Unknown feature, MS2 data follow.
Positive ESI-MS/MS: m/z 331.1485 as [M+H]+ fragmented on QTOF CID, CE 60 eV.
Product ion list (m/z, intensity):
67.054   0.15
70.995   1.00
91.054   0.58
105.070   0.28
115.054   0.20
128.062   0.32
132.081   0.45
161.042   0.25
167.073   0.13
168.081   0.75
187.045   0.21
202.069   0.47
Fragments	202.069 C12H12NS+; 105.070 C8H9+; 91.054 C7H7+
Diagnostic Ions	91.054 = benzyl/tropylium
Formula	C18H22N2O2S
Rdbe	9
Groups	amide, benzene ring, thiazole
Name	N-{[2-(2-phenylethyl)-1,3-thiazol-4-yl]methyl}oxane-4-carboxamide
Smiles	c1sc(CCc2ccccc2)nc1CNC(=O)C1CCOCC1
